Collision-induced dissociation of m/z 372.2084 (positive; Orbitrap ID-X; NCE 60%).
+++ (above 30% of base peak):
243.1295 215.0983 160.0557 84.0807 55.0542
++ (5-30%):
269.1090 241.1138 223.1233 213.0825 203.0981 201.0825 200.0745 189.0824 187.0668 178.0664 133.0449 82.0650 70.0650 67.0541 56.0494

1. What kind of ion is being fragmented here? [M+H]+
2. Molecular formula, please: C21H26FN3O2
3. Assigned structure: COCc1cc(N2CCCC(C(=O)NCC3CC3)C2)c2cc(F)ccc2n1
